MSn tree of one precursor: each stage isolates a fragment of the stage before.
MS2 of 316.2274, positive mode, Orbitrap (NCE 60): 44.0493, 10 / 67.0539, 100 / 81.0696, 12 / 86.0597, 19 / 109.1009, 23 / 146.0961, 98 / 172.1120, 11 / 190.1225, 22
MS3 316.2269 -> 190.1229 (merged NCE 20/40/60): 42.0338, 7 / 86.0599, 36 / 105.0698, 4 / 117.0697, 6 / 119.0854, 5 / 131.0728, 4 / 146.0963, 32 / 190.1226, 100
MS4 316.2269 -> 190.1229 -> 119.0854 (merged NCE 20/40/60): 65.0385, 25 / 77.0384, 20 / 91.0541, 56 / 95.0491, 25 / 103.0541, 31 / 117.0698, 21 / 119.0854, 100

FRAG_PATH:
C20H30NO2+ -(C8H14O)-> C12H16NO+ -(C3H5NO)-> C9H11+
Which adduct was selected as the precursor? [M+H]+
Elemental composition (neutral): C20H29NO2
Ontology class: Organoheterocyclic compounds / Tetrahydroisoquinolines
Compound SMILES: OC(COCC1CC2CCC1C2)CN1CCc2ccccc2C1
